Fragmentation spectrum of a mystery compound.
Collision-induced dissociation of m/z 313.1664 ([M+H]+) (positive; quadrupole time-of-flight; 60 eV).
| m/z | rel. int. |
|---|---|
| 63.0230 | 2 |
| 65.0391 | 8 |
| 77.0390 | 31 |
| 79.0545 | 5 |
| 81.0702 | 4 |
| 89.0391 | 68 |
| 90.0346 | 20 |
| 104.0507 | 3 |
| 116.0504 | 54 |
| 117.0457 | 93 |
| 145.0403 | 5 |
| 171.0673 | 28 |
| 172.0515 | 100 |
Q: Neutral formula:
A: C17H20N4O2
Q: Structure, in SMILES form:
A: c1(-n2ncc(C(=O)N3CCOC4CCCCC43)n2)ccccc1
